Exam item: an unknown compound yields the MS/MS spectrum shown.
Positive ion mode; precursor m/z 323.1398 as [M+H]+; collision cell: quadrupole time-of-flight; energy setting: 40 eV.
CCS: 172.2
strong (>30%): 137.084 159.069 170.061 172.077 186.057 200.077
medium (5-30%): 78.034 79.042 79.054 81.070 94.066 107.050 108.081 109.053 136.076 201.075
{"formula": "C19H18N2O3", "smiles": "c1(Oc2ccccn2)ccc(OCc2noc3c2CCCC3)cc1", "name": "3-{[4-(pyridin-2-yloxy)phenoxy]methyl}-4,5,6,7-tetrahydro-1,2-benzoxazole"}
